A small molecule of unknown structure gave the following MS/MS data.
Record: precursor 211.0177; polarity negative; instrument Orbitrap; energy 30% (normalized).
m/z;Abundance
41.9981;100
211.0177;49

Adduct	[M-H]-
Neutral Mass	212.0256
Precursor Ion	C8H7N2O3S-
Fragments	41.9981 CNO-
Diagnostic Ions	41.9981 = cyanate
Formula	C8H8N2O3S
Rdbe	6
Class	Benzenoids > Benzene and substituted derivatives > Sulfanilides
Groups	lactam, aniline nitrogen, sulfonamide, benzene ring
Smiles	c1(N2CC(=O)NS2(=O)=O)ccccc1
Name	PTP1B-IN-1
